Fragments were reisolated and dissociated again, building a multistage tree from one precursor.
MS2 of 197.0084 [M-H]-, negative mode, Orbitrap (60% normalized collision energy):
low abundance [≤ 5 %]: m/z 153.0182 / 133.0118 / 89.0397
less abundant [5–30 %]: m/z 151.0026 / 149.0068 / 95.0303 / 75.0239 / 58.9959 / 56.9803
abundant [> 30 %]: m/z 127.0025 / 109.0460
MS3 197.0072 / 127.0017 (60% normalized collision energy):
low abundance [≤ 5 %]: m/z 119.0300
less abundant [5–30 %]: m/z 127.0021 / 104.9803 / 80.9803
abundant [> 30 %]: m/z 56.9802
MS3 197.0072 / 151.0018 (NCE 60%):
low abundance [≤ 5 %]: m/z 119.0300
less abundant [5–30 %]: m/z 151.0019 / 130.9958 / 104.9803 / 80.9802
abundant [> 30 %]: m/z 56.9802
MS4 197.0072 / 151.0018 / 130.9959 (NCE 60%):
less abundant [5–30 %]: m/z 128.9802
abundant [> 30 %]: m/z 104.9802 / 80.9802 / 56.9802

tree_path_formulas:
C9H6FO2S-, minus C3H2O2 gives C6H4FS-
C9H6FO2S-, minus CH2O2 gives C8H4FS-, minus FH gives C8H3S-
formula: C9H7FO2S
smiles: O=C(O)C1Cc2c(F)cccc2S1
